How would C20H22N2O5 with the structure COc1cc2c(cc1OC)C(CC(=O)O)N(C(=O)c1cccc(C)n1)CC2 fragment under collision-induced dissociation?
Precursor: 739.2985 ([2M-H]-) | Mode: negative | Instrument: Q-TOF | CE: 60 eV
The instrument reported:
big peaks [above 30% of base peak]: 325.155
mid-size peaks [5-30%]: 135.056 147.046 177.092 369.146
Ion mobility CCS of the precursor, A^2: 262.9
